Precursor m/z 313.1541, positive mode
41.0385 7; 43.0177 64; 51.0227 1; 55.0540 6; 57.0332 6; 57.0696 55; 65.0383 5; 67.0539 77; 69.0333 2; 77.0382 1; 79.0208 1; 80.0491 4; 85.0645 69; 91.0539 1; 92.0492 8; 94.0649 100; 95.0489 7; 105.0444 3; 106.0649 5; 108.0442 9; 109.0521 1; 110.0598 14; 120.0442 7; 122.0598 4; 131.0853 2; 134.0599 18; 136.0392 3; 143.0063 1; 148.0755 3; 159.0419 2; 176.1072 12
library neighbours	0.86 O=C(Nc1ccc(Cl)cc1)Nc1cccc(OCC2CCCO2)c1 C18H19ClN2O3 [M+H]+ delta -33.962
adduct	[M+H]+
neutral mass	312.1474
candidate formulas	C12H21N6O2P (+1.5 ppm), C18H20N2O3 (-1.8 ppm), C13H20F4N2O2 (+2.3 ppm); 19 CHNOPSFCl formulas within 5 ppm
formula	C18H20N2O3
diagnostic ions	57.0696 = butyl cation
smiles	O=C(Nc1ccccc1)Nc1ccccc1OCC1CCCO1
instrument	Orbitrap ID-X
collision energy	60% (normalized)
